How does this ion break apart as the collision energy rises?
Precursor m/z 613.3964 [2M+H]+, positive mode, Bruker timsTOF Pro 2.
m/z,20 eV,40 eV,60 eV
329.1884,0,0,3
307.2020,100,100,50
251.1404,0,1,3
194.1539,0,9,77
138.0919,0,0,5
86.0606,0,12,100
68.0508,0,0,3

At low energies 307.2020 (C17H27N2O3+) dominates the spectrum; 86.0606 (C4H8NO+) does so at high energies.
{"fragments": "307.2020 C17H27N2O3+; 194.1539 C12H20NO+; 86.0606 C4H8NO+", "formula": "C17H26N2O3", "smiles": "CC(C)(C)c1ccc(OCCNC(=O)C2CC(O)CN2)cc1", "name": "N-[2-(4-tert-butylphenoxy)ethyl]-4-hydroxypyrrolidine-2-carboxamide"}
